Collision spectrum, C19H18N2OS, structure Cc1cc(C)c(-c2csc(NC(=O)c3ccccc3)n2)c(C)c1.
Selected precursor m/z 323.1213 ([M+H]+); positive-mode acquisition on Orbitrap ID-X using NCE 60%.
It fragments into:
53.0385 24
77.0384 119
95.0490 313
105.0334 999
144.0934 28
